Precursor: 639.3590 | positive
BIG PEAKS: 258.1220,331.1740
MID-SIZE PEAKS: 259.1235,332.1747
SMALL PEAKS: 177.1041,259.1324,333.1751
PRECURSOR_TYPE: [2M+Na]+. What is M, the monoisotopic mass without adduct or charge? 308.1848. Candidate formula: C15H24N4O3. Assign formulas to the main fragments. 331.1740 C15H24N4NaO3+, 258.1220 C12H17N3NaO2+. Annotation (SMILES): CNC(=O)CC1(O)CCCN(C(=O)c2cn(C(C)C)cn2)C1. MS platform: Bruker timsTOF Pro 2. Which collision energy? 60 eV. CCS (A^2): 249.6.
